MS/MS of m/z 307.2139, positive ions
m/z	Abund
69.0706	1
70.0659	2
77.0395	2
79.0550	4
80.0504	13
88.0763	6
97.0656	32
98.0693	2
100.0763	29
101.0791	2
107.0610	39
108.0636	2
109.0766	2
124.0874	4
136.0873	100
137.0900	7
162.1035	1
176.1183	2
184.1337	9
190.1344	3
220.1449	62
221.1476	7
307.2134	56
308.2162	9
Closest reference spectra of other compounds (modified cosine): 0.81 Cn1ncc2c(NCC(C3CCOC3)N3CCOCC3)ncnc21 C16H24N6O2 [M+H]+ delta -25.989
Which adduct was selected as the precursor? [M+H]+
Formulas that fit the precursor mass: C9H26N10S (+1.2 ppm), C16H26N4O2 (+3.4 ppm), C21H26N2 (-9.7 ppm); 12 CHNOPSFCl formulas within 10 ppm
Suggest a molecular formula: C16H26N4O2
What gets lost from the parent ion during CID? C4H9NO (morpholine) to 220.1449
State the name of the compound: 3,6-dimethyl-N-{[3-(morpholin-4-yl)oxan-3-yl]methyl}pyrazin-2-amine
Suggested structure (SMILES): C1COCC(CNc2nc(C)cnc2C)(N2CCOCC2)C1
Instrument: Bruker timsTOF Pro 2
Collision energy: stepped 20/40/60 eV
CCS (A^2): 169.8
